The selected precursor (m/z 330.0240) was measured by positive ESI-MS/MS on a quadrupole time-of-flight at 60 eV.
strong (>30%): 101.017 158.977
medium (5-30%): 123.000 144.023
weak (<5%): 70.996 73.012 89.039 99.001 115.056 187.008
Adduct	[M+H]+
Formula	C13H13Cl2N3OS
Smiles	Cc1nnsc1C(=O)NC(C)(C)c1ccc(Cl)c(Cl)c1
